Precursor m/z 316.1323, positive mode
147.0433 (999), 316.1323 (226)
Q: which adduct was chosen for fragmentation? [M+H]+. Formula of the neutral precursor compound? C21H17NO2. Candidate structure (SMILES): CC(=O)c1ccc(C(=O)Nc2ccccc2-c2ccccc2)cc1. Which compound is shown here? 4-acetyl-N-(biphenyl-2-yl)benzamide. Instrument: Orbitrap ID-X. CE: NCE 20.
